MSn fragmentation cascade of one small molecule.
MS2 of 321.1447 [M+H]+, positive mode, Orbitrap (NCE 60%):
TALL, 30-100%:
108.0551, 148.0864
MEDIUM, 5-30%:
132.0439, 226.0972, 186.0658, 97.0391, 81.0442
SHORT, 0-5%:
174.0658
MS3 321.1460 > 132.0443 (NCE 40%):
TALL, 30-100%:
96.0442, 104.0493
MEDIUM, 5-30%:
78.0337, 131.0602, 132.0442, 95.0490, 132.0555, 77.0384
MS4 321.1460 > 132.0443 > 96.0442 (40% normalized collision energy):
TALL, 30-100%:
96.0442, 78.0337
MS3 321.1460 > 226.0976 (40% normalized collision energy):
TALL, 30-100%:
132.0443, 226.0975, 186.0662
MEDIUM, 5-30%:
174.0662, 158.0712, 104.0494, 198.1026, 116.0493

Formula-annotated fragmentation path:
C17H17N6O+ -(C9H11N5)-> C8H6NO+ -(C3)-> C5H6NO+
C17H17N6O+ -(C4H5N3)-> C13H12N3O+
- From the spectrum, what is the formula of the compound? C17H16N6O
- Structural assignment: c1cnccc1-c1ccc(=O)n(CC2CN(c3ncccn3)C2)n1
- Compound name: 6-(pyridin-4-yl)-2-{[1-(pyrimidin-2-yl)azetidin-3-yl]methyl}-2,3-dihydropyridazin-3-one
